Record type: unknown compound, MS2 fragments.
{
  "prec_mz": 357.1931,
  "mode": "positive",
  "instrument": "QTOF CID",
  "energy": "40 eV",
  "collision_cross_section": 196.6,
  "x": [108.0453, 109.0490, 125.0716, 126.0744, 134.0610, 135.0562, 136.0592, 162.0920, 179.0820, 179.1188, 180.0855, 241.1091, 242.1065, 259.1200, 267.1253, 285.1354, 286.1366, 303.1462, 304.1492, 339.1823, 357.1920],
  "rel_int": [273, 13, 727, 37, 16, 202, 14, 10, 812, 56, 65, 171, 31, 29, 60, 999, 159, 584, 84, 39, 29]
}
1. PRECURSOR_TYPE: [M+H]+
2. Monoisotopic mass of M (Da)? 356.1848
3. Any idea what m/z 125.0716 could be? C6H9N2O+
4. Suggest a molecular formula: C19H24N4O3
5. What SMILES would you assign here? CC1Cc2c(C(=O)NCc3cc(OC4CCC4)ccn3)n[nH]c2C(C)O1
